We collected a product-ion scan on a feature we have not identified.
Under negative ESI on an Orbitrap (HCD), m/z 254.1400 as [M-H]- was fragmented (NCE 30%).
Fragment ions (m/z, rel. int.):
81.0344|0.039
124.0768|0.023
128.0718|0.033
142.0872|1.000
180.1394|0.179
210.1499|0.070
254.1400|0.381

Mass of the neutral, [M-H]- basis: 254.1400 + 1.0073 = 255.1473 Da
At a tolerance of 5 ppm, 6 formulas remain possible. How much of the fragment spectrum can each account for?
C13H21NO4 +0.9 ppm, 100%
C10H22FNO5 -3.6 ppm, 0%
C8H22ClN5O2 +4.2 ppm, 0%
C14H17N5 -4.4 ppm, 0%
C7H22N5O3P +4.9 ppm, 90%
C13H21NO4 (+0.9 ppm, RDBE 4) gives the best fit to the product ions.
Reading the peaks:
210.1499 C12H20NO2-, loss of carbon dioxide (CO2)
180.1394 C11H18NO-, loss of C2H2O3
142.0872 C7H12NO2-, loss of C6H8O2
128.0718 C6H10NO2-, loss of C7H10O2
81.0344 C5H5O-, loss of C8H15NO3
Substructures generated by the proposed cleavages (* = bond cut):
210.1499 *CC1CCN(C(=O)CC2CCCO2)CC1
142.0872 *N1CCC(CC(=O)O)CC1
128.0718 *N(*)C(=O)CC1CCCO1
Name: 2-{1-[2-(oxolan-2-yl)acetyl]piperidin-4-yl}acetic acid; Formula: C13H21NO4; SMILES: C(=O)(CC1CCCO1)N1CCC(CC(=O)O)CC1
